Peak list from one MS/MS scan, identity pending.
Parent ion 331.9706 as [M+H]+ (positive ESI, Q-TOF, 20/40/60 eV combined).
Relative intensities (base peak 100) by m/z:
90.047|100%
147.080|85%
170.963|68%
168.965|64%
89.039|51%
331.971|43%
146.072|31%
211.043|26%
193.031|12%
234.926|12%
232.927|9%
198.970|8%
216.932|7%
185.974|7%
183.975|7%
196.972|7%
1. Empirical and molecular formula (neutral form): C10H10BrN3O3S
2. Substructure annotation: sulfonamide, benzene ring, aryl bromide
3. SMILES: Cc1nc(NS(=O)(=O)c2ccc(C)c(Br)c2)no1
4. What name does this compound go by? 3-bromo-4-methyl-N-(5-methyl-1,2,4-oxadiazol-3-yl)benzene-1-sulfonamide
